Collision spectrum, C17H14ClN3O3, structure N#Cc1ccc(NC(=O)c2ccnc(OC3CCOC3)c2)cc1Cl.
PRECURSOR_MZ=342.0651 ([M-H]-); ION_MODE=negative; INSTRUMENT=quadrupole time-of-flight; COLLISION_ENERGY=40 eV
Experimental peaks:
strong (>30%): 176.9866 [C8H2ClN2O-] 272.0238 [C13H7ClN3O2-]
medium (5-30%): 93.0219 94.0296 [C5H4NO-] 141.0094 [C8HN2O-] 229.0176 [C12H6ClN2O-] 270.0082 [C13H5ClN3O2-] 342.0651 [C17H13ClN3O3-]
CCS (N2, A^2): 185.5
